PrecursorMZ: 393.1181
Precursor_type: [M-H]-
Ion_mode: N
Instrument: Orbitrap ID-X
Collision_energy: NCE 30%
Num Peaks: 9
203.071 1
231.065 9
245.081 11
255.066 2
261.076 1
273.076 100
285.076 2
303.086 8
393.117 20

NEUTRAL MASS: 394.1264
FORMULA: C19H22O9
NP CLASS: Polyketides > Chromanes
SMILES: O=C(C)Cc1cc(=O)c2c(C)cc(O)c(C3OC(CO)C(O)C(O)C3O)c2o1
NAME: Aloeresin B
